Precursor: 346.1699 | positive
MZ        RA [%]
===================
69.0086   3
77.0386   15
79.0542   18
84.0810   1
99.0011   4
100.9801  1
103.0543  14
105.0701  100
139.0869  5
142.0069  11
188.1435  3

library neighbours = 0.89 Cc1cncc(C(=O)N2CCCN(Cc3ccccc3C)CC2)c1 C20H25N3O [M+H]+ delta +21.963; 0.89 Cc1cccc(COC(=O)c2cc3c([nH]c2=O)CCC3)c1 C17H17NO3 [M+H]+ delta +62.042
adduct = [M+H]+
candidate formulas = C17H23N5OS (+0.8 ppm), C14H29F2NO2S2 (+5.3 ppm), C11H28ClN5O3S (+7.2 ppm), C17H20FN5O2 (+7.3 ppm); 46 CHNOPSFCl formulas within 10 ppm
formula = C17H23N5OS
fragments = 142.0069 C4H4N3OS+, 105.0701 C8H9+, 103.0543 C8H7+, 79.0542 C6H7+, 77.0386 C6H5+
diagnostic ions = 77.0386 = phenyl
name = 3-(5-methyl-1,3,4-thiadiazol-2-yl)-1-[1-(2-phenylethyl)piperidin-4-yl]urea
smiles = Cc1nnc(NC(=O)NC2CCN(CCc3ccccc3)CC2)s1
instrument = Bruker timsTOF Pro 2
collision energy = 60 eV
ccs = 179.9
